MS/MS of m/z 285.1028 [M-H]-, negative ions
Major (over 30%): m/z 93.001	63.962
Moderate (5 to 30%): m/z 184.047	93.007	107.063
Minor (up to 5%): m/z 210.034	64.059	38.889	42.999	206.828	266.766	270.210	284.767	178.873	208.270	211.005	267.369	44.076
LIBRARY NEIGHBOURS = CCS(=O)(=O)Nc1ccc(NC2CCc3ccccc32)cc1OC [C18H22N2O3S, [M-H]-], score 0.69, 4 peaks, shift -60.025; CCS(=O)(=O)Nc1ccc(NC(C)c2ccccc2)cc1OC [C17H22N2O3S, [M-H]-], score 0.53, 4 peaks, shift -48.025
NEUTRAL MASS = 286.1100
FORMULA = C11H18N4O3S
SMILES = O=S(=O)(CC)NCC(=O)N1CCCC1c1ccn[nH]1
INSTRUMENT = Bruker timsTOF Pro 2
COLLISION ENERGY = 40 eV
CCS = 181.7
